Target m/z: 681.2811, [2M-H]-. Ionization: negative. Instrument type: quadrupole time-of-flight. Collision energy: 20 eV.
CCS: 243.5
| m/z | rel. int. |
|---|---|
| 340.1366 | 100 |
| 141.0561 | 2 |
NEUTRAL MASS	341.1439
FORMULA	C17H21F2NO4
GROUPS	carboxylic acid; amide; benzene ring
SMILES	CC(C)(CC(=O)O)CC(=O)N1CCCc2cc(OC(F)F)ccc21
NAME	5-[6-(difluoromethoxy)-1,2,3,4-tetrahydroquinolin-1-yl]-3,3-dimethyl-5-oxopentanoic acid
